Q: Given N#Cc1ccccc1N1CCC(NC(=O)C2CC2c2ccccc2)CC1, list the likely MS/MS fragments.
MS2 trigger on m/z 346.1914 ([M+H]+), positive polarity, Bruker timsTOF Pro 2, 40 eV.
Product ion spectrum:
91.055 5 C7H7+
115.055 12 C9H7+
117.070 58 C9H9+
127.055 100 C10H7+
131.061 6 C8H7N2+
145.065 57 C10H9O+
155.061 4 C10H7N2+
157.077 3 C10H9N2+
168.082 6 C12H10N+
185.108 36 C12H13N2+
202.134 3 C12H16N3+
CCS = 190.9
